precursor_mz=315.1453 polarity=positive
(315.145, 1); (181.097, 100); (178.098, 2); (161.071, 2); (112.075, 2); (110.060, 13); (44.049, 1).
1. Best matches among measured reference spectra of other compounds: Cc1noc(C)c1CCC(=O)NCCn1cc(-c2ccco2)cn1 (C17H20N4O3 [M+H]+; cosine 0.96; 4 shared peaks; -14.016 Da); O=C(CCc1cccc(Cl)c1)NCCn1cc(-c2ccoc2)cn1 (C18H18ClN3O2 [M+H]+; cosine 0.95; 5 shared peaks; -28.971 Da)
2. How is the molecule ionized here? [M+H]+
3. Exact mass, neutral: 314.1379
4. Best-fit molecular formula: C16H18N4O3
5. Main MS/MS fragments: 181.097 C9H13N2O2+, 110.060 C6H8NO+
6. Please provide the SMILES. Cc1noc(C)c1CC(=O)NCCn1cc(-c2ccoc2)cn1
7. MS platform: Orbitrap ID-X
8. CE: 30% (normalized)
